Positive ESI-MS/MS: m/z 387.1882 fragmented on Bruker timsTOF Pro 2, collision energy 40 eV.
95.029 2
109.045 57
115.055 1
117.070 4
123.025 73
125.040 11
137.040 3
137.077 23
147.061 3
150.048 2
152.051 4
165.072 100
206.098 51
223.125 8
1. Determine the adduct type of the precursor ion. [M+H]+
2. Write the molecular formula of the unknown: C22H24F2N2O2
3. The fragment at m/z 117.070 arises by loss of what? C13H16F2N2O2
4. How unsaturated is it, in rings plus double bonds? 11
5. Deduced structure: O=C(c1ccccc1F)N1CCC(NC2CCCOc3ccc(F)cc32)CC1
